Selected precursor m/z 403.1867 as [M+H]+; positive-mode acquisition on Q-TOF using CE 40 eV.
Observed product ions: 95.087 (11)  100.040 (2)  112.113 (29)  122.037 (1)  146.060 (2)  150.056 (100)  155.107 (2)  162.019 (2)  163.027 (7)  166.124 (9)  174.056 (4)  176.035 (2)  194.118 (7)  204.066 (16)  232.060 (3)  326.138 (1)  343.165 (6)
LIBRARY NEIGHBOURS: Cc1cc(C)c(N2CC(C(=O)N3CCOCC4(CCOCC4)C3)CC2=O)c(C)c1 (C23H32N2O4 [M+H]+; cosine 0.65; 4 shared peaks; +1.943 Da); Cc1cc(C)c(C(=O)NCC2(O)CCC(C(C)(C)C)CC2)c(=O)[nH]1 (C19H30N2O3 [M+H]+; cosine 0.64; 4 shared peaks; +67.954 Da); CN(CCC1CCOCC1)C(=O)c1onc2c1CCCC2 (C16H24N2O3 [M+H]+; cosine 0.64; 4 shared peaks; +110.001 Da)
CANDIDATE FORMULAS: C21H26N2O6 (+0.8 ppm), C19H31O7P (-3.3 ppm), C14H31N2O9P (+6.7 ppm), C23H28FO3P (+8.5 ppm); 116 CHNOPSFCl formulas within 10 ppm
FORMULA: C21H26N2O6
SMILES: COC(=O)C1(NC(=O)C2CC(=O)N(c3ccc4c(c3)OCO4)C2)CCC(C)CC1
